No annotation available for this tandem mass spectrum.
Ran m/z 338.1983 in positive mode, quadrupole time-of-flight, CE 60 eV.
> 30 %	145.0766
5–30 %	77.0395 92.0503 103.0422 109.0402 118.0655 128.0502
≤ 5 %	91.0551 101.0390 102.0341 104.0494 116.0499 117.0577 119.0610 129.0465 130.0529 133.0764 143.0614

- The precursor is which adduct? [M+H]+
- Anyone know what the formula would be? C19H23N5O
- What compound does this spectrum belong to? 1-(1-cyclopropylethyl)-5-methyl-N-[(1-methyl-1H-1,3-benzodiazol-2-yl)methyl]-1H-pyrazole-3-carboxamide
- 2D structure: c1cccc2c1nc(CNC(=O)c1cc(C)n(C(C)C3CC3)n1)n2C
